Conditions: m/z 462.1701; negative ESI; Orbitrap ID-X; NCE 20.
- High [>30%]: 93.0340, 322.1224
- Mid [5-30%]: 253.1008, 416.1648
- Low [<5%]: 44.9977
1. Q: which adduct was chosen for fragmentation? [M+HCOO]-
2. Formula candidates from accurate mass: C21H27N3O4S (-0.8 ppm), C13H27Cl2F2N9 (-3.7 ppm), C12H26F2N7O5P (+4.3 ppm), C15H32ClN3O6S (+4.5 ppm); 68 CHNOPSFCl formulas within 5 ppm
3. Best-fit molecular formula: C21H27N3O4S
4. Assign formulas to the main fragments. 416.1648 C21H26N3O4S-; 322.1224 C15H20N3O3S-; 253.1008 C12H17N2O2S-; 93.0340 C6H5O-
5. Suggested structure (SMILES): c1ccccc1OCCNC(=O)Nc1ccc2c(c1)CN(S(=O)(=O)CCC)CC2
